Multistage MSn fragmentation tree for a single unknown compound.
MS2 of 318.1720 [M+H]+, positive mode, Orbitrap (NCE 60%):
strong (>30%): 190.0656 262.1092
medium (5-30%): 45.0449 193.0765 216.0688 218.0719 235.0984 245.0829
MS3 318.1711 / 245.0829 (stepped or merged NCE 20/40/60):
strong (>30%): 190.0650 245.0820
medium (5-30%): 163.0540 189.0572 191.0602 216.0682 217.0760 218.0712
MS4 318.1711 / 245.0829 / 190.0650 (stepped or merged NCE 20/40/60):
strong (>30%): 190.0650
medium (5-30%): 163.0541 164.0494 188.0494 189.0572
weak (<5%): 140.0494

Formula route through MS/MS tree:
C19H20N5+, minus C4H11N gives C15H9N4+, minus CHN3 gives C14H8N+
Formula	C19H19N5
Smiles	CC(C)(C)n1nc(-c2cccc3ccccc23)c2c(N)ncnc21
